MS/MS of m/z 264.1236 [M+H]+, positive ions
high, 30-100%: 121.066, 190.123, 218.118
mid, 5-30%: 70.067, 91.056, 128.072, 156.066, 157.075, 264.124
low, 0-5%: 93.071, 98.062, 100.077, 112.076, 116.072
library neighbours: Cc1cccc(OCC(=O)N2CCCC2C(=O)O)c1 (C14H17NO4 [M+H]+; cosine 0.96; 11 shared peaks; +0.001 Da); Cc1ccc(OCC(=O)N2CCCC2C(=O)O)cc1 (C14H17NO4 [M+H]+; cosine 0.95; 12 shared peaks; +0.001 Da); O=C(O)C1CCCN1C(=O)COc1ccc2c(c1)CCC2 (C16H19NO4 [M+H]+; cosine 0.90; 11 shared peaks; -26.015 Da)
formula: C14H17NO4
precursor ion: C14H18NO4+
fragments: 218.118 C13H16NO2+, 190.123 C12H16NO+, 157.075 C7H11NO3+, 156.066 C7H10NO3+, 128.072 C6H10NO2+, 121.066 C8H9O+, 91.056 C7H7+, 70.067 C4H8N+
smiles: Cc1ccccc1OCC(=O)N1CCCC1C(=O)O
instrument: Bruker timsTOF Pro 2
collision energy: 20 eV
ccs: 161.6
